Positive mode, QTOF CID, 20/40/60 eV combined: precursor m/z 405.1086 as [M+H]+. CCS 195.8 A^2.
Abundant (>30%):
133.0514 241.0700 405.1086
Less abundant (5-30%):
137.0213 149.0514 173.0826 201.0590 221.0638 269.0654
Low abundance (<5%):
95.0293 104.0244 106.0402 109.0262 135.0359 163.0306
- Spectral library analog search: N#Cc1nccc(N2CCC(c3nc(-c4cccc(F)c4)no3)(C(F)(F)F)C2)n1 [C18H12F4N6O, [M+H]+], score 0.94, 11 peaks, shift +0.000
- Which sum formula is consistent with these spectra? C18H12F4N6O
- Parent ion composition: C18H13F4N6O+
- Inferred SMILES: n1ccc(N2CCC(c3nc(-c4ccc(F)cc4)no3)(C(F)(F)F)C2)nc1C#N
